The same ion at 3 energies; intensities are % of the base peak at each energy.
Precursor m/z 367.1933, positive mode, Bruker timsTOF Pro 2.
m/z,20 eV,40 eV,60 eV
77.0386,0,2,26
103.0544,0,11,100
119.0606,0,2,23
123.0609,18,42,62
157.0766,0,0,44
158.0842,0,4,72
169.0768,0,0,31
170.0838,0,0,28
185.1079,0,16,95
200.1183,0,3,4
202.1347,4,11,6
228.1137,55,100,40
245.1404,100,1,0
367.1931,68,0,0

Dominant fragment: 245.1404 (C13H17N4O+) at low energy, 103.0544 (C8H7+) at high energy.
1. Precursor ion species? [M+H]+
2. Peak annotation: 245.1404 C13H17N4O+; 228.1137 C13H14N3O+; 185.1079 C12H13N2+; 170.0838 C11H10N2+; 158.0842 C10H10N2+; 157.0766 C10H9N2+; 123.0609 C8H8F+; 119.0606 C7H7N2+
3. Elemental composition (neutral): C21H23FN4O
4. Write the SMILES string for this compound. CC(NC(=O)N1CCC(c2nc3ccccc3[nH]2)CC1)c1ccc(F)cc1
